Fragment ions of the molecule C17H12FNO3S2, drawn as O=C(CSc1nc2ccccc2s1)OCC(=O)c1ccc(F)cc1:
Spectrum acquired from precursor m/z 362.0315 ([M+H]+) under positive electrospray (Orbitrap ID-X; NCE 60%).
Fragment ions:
big peaks (above 30% of base peak): [179.994, 136.021]
mid-size peaks (5-30%): [44.979]
small peaks (below 5%): [207.989, 109.045, 104.049]
